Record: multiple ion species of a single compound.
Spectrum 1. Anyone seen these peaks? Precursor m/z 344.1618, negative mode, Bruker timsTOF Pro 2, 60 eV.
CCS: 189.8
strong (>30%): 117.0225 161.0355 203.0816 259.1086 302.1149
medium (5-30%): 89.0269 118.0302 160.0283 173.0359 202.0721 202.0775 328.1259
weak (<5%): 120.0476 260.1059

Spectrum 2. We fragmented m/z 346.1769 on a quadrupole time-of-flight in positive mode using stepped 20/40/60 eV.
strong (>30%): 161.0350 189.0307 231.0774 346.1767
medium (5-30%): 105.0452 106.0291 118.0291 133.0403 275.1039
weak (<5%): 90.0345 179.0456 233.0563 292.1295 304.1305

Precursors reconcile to 345.1691 from 344.1618 as [M-H]-, 345.1696 from 346.1769 as [M+H]+.
formula: C18H23N3O4
fragments: from the [M-H]- precursor, 302.1149 C15H16N3O4-, 259.1086 C14H15N2O3-, 203.0816 C11H11N2O2-, 161.0355 C8H5N2O2-, 160.0283 C8H4N2O2-
smiles: CCC1CN(C(=O)c2ccc3c(=O)n(C(C)C)c(=O)[nH]c3c2)CCO1
